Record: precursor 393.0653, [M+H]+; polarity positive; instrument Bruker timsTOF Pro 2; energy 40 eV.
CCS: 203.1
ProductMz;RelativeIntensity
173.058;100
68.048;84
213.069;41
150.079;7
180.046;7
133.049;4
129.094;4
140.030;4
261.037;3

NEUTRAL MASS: 392.0573
FORMULA: C16H16ClF3N2O2S
NAME: 2-chloro-4-[({1-[3-(trifluoromethyl)phenyl]ethyl}amino)methyl]benzene-1-sulfonamide
SMILES: CC(NCc1ccc(S(N)(=O)=O)c(Cl)c1)c1cccc(C(F)(F)F)c1
